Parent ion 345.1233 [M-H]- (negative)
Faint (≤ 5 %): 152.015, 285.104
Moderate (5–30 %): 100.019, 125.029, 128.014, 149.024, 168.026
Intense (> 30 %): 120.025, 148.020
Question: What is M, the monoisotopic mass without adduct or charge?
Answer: 346.1304
Question: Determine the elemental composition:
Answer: C16H18F4N2O2
Question: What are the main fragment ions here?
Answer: 148.020 C8H3FNO-, 128.014 C8H2NO-, 120.025 C7H3FN-
Question: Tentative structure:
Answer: O=C(Nc1ccc(F)cc1OCC(F)(F)F)C1CC12CCNCC2
Question: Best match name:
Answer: N-[4-fluoro-2-(2,2,2-trifluoroethoxy)phenyl]-6-azaspiro[2.5]octane-1-carboxamide
Question: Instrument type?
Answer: Bruker timsTOF Pro 2
Question: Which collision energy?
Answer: 40 eV
Question: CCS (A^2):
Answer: 175.5
